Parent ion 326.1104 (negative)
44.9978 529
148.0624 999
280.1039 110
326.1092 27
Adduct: [M+HCOO]-
Neutral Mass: 281.1124
Formula: C11H15N5O4
Fragments: 280.1039 C11H14N5O4-; 148.0624 C6H6N5-
Neutral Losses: CH2O2 (formic acid from the adduct) to 280.1039
Smiles: CNc1ncnc2c1ncn2C1OC(CO)C(O)C1O
Name: N6-Methyladenosine
Instrument: Orbitrap ID-X
Collision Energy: NCE 15
